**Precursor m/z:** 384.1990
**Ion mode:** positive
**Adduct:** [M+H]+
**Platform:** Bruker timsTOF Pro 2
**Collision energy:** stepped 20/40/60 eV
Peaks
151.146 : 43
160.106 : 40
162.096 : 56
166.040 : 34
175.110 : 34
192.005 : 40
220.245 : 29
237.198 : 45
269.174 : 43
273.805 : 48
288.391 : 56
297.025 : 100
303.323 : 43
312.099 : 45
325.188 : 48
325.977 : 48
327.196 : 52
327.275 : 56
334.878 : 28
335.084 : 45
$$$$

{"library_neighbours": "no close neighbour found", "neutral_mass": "383.1933", "candidate_formulas": "C18H24F3N5O (-4.1 ppm), C17H34ClNO4S (+5.3 ppm), C19H25N7S (+6.5 ppm), C15H34ClN5S2 (-7.0 ppm), C17H27FN5O2P (+8.0 ppm); 58 CHNOPSFCl formulas within 10 ppm", "formula": "C18H24F3N5O", "precursor_ion": "C18H25F3N5O+", "smiles": "Cc1cc2nc(C)c(CCC(=O)N3CCN(CC(F)(F)F)CC3)c(C)n2n1", "name": "1-[4-(2,2,2-trifluoroethyl)piperazin-1-yl]-3-{2,5,7-trimethylpyrazolo[1,5-a]pyrimidin-6-yl}propan-1-one"}
